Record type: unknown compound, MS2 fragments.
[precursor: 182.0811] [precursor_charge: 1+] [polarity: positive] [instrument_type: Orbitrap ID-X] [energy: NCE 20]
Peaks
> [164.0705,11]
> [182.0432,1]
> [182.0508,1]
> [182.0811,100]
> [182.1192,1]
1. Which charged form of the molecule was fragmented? [M+H]+
2. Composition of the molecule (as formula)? C9H11NO3
3. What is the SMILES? CC(C)c1ccc(C(=O)O)c(=O)[nH]1
